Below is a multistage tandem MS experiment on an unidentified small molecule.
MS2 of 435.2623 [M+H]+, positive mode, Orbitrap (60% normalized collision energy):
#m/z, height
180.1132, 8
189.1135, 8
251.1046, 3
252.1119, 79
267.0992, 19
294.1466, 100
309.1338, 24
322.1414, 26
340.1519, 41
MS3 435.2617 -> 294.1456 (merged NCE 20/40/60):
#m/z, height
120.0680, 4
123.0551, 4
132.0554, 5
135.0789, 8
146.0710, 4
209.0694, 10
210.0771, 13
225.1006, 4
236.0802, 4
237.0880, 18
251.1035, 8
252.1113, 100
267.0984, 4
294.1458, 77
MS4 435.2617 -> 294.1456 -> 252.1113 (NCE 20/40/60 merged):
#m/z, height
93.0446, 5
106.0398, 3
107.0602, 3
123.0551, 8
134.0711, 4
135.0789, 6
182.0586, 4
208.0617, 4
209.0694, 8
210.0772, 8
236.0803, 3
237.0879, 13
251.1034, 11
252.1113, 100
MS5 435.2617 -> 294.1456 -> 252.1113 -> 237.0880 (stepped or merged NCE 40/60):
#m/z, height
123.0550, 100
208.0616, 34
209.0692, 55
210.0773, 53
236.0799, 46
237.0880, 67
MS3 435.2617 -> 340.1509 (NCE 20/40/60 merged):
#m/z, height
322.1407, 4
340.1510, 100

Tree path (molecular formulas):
C23H31N8O+ -(C8H15NO)-> C15H16N7+ -(C2H4N)-> C13H12N6+ -(CH3)-> C12H9N6+
Formula	C23H30N8O
Class	Diazinanes / Piperazines
Smiles	CN(C)C(=O)c1cc2cnc(Nc3ccc(N4CCNCC4)cn3)nc2n1C1CCCC1
Name	Ribociclib
